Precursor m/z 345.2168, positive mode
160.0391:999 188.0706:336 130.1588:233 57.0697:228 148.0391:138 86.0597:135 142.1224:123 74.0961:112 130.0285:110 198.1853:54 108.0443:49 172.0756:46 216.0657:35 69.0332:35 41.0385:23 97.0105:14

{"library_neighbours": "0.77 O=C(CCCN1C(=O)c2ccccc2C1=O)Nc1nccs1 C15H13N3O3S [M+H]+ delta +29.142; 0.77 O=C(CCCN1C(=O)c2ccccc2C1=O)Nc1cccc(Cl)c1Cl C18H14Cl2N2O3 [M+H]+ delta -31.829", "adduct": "[M+H]+", "formula": "C20H28N2O3", "groups": "amide; imide; benzene ring", "smiles": "C1(=O)c2ccccc2C(=O)N1CCCC(=O)N(CC(C)C)CC(C)C", "instrument": "Orbitrap ID-X", "collision_energy": "60% (normalized)"}
